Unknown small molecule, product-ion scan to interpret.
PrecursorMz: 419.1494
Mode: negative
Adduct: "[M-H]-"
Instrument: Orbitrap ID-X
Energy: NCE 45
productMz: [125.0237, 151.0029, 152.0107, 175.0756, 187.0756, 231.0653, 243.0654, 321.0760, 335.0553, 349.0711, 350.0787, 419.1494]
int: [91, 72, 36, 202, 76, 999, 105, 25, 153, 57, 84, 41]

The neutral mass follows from [M-H]- as 419.1494 + 1.0073 = 420.1567 Da.
Note: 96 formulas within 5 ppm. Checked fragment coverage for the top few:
C20H25ClN4O4 +0.6 ppm, 100%
C23H26F2O3S -0.9 ppm, 100%
C13H25ClN10O2S -1.1 ppm, 100%
C25H24O6 -1.5 ppm, 100%
Tied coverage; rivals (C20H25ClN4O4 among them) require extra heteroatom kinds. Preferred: C25H24O6, -1.5 ppm, RDBE 14.
Peak-by-peak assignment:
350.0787 C20H14O6-, loss of C5H9
349.0711 C20H13O6-, loss of C5H10
335.0553 C19H11O6-, loss of C6H12
243.0654 C14H11O4-, loss of C11H12O2
231.0653 C13H11O4-, loss of C12H12O2
187.0756 C12H11O2-, loss of C13H12O4
175.0756 C11H11O2-, loss of C14H12O4
151.0029 C7H3O4-, loss of C18H20O2; flavonoid A-ring RDA ion (1,3A-)
Observed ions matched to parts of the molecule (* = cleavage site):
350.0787 *c1c(-c2ccc(O)c3c2OC(C)(C)C=C3)oc2cc(O)cc(O)c2c1=O
349.0711 *c1c(-c2ccc(O)c3c2OC(C)(C)C=C3)oc2cc(O)cc(O)c2c1=O
243.0654 *c1oc2cc(O)cc(O)c2c(=O)c1CC=C(C)C
175.0756 *c1ccc(O)c2c1OC(C)(C)C=C2
Thus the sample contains Kuwanon A (C25H24O6), drawn as CC(C)=CCc1c(-c2ccc(O)c3c2OC(C)(C)C=C3)oc2cc(O)cc(O)c2c1=O.
Class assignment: Phenylpropanoids and polyketides > Flavonoids
Reported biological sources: Morus alba, Morus lhou
